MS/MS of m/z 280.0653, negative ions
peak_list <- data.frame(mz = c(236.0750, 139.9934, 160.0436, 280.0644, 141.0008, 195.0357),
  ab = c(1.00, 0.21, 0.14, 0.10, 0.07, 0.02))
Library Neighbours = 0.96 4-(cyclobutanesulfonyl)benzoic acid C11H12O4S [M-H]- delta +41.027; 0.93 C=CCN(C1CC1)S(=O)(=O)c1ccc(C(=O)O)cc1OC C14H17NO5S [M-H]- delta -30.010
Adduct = [M-H]-
Candidate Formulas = C13H15NO4S (+1.4 ppm), C10H13F2NO6 (+5.3 ppm), C9H8F5N5 (+9.2 ppm); 31 CHNOPSFCl formulas within 10 ppm
Formula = C13H15NO4S
Groups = carboxylic acid; sulfonamide; benzene ring
Smiles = C=CCN(CC=C)S(=O)(=O)c1ccc(C(=O)O)cc1
Instrument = Bruker timsTOF Pro 2
Collision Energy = 20 eV
Ccs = 231.0
